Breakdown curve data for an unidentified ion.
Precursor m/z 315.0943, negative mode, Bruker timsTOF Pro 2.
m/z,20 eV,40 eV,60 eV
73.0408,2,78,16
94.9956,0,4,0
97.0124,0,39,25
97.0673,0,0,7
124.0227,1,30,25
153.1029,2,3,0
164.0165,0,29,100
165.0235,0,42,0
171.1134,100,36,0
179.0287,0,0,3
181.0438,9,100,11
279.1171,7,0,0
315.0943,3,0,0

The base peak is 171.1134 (C8H15N2O2-) when the collision energy is low and 164.0165 (C8H6NOS-) when it is high.
{"adduct": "[M-H]-", "formula": "C14H21ClN2O2S", "smiles": "CC(C)(C)CC(=O)NCC(=O)NCCc1ccc(Cl)s1"}
